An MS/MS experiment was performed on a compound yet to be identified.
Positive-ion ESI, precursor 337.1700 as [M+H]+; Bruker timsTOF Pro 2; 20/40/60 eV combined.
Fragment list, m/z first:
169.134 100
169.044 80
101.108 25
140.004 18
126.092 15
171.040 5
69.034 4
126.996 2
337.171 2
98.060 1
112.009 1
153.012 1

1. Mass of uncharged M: 336.1620
2. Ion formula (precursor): C16H25N4O2S+
3. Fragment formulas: 169.134 C9H17N2O+, 169.044 C7H9N2OS+, 101.108 C5H13N2+
4. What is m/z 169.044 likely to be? C7H9N2OS+
5. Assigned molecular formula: C16H24N4O2S
6. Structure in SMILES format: CCCc1csc(NC(=O)N2CCCN(C(=O)C3CC3)CC2)n1
